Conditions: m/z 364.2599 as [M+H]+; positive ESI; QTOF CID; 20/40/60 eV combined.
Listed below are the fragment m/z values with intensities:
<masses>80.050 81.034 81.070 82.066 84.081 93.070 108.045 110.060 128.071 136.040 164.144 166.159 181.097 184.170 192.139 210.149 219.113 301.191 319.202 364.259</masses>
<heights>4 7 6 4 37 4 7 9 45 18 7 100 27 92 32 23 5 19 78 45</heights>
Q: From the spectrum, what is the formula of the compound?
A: C20H33N3O3
Q: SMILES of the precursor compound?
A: CN(C)C(CNC(=O)N1CCCCC1C1CCCCC1O)c1ccco1
Q: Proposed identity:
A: N-[2-(dimethylamino)-2-(furan-2-yl)ethyl]-2-(2-hydroxycyclohexyl)piperidine-1-carboxamide
